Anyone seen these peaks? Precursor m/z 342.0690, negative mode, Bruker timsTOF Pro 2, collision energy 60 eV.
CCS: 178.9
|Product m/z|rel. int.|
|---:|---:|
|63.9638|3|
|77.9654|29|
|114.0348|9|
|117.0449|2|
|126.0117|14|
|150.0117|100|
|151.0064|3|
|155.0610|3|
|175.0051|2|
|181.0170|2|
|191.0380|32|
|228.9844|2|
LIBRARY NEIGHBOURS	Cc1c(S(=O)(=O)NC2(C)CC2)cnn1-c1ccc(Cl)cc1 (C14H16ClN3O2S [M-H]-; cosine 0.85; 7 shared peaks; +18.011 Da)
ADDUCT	[M-H]-
CANDIDATE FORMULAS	C14H18ClN3O3S (+1.6 ppm), C12H9N9O4 (-4.3 ppm), C10H18ClN3O8 (-5.7 ppm), C13H15F2N5S2 (+7.5 ppm); 95 CHNOPSFCl formulas within 10 ppm
FORMULA	C14H18ClN3O3S
SMILES	CCC(CO)NS(=O)(=O)c1cnn(-c2ccccc2Cl)c1C
